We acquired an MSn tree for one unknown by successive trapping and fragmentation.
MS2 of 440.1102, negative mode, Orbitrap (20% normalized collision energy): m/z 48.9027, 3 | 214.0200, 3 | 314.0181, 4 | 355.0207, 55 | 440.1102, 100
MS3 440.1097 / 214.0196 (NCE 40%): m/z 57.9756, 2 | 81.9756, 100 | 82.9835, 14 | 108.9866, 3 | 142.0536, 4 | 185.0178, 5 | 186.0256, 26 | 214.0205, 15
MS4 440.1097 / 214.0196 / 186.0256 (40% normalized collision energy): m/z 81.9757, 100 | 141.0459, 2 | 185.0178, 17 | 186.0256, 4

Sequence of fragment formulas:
C22H22N3O3S2-, minus C11H16NO2S gives C11H6N2OS-, minus CO gives C10H6N2S-
Question: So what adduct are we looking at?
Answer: [M-H]-
Question: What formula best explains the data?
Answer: C22H23N3O3S2
Question: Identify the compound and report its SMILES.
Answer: O=C(CSc1nc(-c2ccccc2)[nH]c1S(=O)(=O)c1ccccc1)N1CCCCC1
